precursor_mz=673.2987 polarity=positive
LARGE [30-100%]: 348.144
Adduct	[2M+Na]+
Formula	C17H19N5O2
Precursor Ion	C34H38N10NaO4+
Fragments	348.144 C17H19N5NaO2+
Instrument	Bruker timsTOF Pro 2
Collision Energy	20/40/60 eV combined
Ccs	247.8
